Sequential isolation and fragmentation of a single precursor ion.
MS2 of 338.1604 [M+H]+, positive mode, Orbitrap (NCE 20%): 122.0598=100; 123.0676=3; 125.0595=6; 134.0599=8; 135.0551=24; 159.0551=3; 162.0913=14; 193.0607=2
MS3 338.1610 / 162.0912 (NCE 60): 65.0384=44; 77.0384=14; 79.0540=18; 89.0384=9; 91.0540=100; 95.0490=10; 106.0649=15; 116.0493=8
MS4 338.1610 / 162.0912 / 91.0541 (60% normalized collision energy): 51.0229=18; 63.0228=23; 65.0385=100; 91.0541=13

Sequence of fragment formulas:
C18H20N5O2+, minus C8H8N4O gives C10H12NO+, minus C3H5NO gives C7H7+
Formula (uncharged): C18H19N5O2. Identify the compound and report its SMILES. CCN(C(=O)c1nnn(-c2ccc(OC)cc2)n1)c1ccccc1C.
